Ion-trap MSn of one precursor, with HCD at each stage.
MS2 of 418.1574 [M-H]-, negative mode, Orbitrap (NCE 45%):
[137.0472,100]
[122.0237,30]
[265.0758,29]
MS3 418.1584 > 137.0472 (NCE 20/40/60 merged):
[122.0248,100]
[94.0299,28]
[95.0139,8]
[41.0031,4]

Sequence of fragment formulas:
C24H21FN3O3- -(C17H14FN2O)-> C7H7NO2-
State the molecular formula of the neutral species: C24H22FN3O3. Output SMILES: COc1ccc(OC)c(NC(=O)CCc2c(-c3ccc(F)cc3)nc3ccccn23)c1.
